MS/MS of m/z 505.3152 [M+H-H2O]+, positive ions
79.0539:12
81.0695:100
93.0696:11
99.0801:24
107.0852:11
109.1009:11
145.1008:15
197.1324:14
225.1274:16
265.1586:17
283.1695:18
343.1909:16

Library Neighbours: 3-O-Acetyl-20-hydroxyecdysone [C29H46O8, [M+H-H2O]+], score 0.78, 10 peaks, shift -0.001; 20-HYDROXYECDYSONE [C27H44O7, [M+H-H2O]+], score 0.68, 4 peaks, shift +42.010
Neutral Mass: 522.3193
Formula: C29H46O8
Fragments: 343.1909 C21H27O4+, 283.1695 C19H23O2+, 265.1586 C19H21O+, 99.0801 C6H11O+, 81.0695 C6H9+
Np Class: Terpenoids; Steroids
Name: 2-O-Acetyl-20-hydroxyecdysone
Smiles: CC(=O)OC1CC2(C)C(CC1O)C(=O)C=C1C2CCC2(C)C(C(C)(O)C(O)CCC(C)(C)O)CCC12O
Main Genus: Rhaponticum
Instrument: Orbitrap ID-X
Collision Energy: NCE 60%
